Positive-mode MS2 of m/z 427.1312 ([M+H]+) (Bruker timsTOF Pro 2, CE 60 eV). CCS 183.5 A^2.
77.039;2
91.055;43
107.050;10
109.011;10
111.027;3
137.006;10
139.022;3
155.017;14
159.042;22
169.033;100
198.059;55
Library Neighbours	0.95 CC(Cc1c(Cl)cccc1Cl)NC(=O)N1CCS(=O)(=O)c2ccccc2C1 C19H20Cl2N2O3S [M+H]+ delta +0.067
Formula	C20H21F3N2O3S
Smiles	CC(Cc1ccc(C(F)(F)F)cc1)NC(=O)N1CCS(=O)(=O)c2ccccc2C1
